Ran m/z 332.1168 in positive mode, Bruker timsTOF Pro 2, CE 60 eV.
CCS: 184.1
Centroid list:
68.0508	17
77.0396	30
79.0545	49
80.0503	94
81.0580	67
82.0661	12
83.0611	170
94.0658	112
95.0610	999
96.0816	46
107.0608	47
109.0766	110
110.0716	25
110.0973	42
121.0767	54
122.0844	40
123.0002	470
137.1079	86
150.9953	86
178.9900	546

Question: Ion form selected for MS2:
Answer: [M+H]+
Question: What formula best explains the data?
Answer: C17H18ClN3O2
Question: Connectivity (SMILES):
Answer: CC(C)C(NC(=O)c1c(Cl)oc2ccccc12)c1cnn(C)c1
